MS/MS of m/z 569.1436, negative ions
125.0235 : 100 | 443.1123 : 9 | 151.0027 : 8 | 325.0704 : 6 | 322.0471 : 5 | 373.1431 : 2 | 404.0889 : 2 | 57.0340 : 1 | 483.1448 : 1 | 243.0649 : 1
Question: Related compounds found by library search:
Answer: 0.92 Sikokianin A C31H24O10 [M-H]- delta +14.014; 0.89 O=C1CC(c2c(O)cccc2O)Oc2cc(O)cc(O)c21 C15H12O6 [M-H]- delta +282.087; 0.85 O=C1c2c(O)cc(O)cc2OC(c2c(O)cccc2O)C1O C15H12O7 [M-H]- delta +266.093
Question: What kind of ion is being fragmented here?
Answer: [M-H]-
Question: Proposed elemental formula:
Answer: C32H26O10
Question: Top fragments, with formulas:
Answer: 443.1123 C26H19O7-; 325.0704 C18H13O6-; 322.0471 C18H10O6-; 151.0027 C7H3O4-; 125.0235 C6H5O3-
Question: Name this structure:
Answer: (-)-CHAMAEJASMENIN B
Question: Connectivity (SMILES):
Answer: C1(=O)c2c(O)cc(O)cc2OC(c2ccc(OC)cc2)C1C1C(=O)c2c(O)cc(O)cc2OC1c1ccc(OC)cc1
Question: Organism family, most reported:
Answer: Thymelaeaceae
Question: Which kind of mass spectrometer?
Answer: Orbitrap ID-X
Question: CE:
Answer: NCE 30%
